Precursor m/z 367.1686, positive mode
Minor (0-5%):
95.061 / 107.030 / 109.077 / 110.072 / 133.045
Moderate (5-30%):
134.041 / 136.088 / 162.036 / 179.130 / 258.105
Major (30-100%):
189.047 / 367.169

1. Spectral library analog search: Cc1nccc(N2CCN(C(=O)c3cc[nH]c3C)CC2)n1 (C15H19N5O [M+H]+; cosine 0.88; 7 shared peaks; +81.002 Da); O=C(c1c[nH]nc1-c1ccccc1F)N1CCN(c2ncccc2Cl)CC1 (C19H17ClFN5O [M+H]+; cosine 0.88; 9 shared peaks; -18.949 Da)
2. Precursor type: [M+H]+
3. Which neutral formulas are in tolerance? C18H23F5O2 (-1.4 ppm), C19H19FN6O (+2.4 ppm), C9H25F2N6O5P (+5.8 ppm), C14H22N8O2S (+7.3 ppm); 76 CHNOPSFCl formulas within 10 ppm
4. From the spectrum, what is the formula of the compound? C19H19FN6O
5. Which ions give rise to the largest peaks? 258.105 C14H13FN3O+, 189.047 C10H6FN2O+, 95.061 C5H7N2+
6. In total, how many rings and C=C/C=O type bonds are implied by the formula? 13
7. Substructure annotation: amide, benzene ring, piperazine, pyrazole, pyrimidine, aryl fluoride
8. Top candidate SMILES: Cc1nccc(N2CCN(C(=O)c3c[nH]nc3-c3ccccc3F)CC2)n1
9. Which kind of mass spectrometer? Bruker timsTOF Pro 2
10. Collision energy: 20/40/60 eV combined
11. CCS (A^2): 185.7
